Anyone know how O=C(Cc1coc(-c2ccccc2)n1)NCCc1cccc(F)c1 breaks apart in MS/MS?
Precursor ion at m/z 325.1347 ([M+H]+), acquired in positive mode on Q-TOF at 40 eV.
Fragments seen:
- S (over 30%): 103.0547 123.0610
- M (5 to 30%): 77.0385 105.0340 130.0658 158.0607 186.0554
- W (up to 5%): 140.0880 160.0753
Collision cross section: 172.0
